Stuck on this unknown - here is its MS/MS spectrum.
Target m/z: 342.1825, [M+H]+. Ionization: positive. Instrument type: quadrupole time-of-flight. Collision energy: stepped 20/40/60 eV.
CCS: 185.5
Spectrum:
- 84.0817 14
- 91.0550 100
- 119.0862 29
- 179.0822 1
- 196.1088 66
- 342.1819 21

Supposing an [M+H]+ ion, M works out to 342.1825 - 1.0073 = 341.1752 Da.
Filtering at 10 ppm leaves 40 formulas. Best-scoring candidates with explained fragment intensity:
C16H24FN3O4 +0.4 ppm, 100%
C17H28NO4P -1.1 ppm, 100%
C19H23N3O3 +3.8 ppm, 100%
Candidate C19H23N3O3 preferred (+3.8 ppm, RDBE 10); candidates such as C16H24FN3O4 achieve the same coverage only with more heteroatom kinds.
Consistent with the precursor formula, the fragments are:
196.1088 C9H14N3O2+, loss of C10H10O
119.0862 C9H11+, loss of C10H13N3O3
91.0550 C7H7+, loss of C12H17N3O3; benzyl/tropylium
84.0817 C5H10N+, loss of C14H14N2O3; tetrahydropyridinium (piperidine type)
Portions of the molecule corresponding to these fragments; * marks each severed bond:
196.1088 *N1CCC(NC(=O)c2ccon2)CC1
119.0862 *C(CC)c1ccccc1
91.0550 *C(*)c1ccccc1
84.0817 *C1CCN(*)CC1
Conclusion: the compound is CCC(C(=O)N1CCC(NC(=O)c2ccon2)CC1)c1ccccc1, formula C19H23N3O3.
